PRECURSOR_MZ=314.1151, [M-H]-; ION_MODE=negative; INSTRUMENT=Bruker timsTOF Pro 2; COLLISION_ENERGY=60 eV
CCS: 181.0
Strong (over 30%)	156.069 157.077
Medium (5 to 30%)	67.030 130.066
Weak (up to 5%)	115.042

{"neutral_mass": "315.1219", "precursor_ion": "C16H16N3O4-", "fragments": "157.077 C10H9N2-; 156.069 C10H8N2-; 130.066 C9H8N-; 115.042 C8H5N-; 67.030 C3H3N2-", "formula": "C16H17N3O4", "rdbe": "10", "groups": "carboxylic acid, amide, benzene ring, morpholine, pyrazole", "smiles": "Cc1cc(C(=O)N2CCOCC2C(=O)O)ccc1-n1cccn1"}
